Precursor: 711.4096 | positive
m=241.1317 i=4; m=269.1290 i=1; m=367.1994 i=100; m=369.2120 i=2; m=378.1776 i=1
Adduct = [2M+Na]+
Neutral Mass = 344.2100
Formula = C20H28N2O3
Fragments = 367.1994 C20H28N2NaO3+; 241.1317 C13H18N2NaO+
Smiles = Cc1ccccc1C(=O)NC1CCN(C(=O)C2(O)CCCCC2)CC1
Name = N-[1-(1-hydroxycyclohexanecarbonyl)piperidin-4-yl]-2-methylbenzamide
Instrument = Bruker timsTOF Pro 2
Collision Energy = 40 eV
Ccs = 259.3
